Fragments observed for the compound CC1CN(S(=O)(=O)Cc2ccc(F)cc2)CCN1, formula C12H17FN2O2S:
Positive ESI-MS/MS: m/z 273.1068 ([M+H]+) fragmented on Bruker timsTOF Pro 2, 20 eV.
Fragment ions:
strong (>30%): 209.1455 109.0452
medium (5-30%): 189.1396 99.0921
weak (<5%): 273.1086
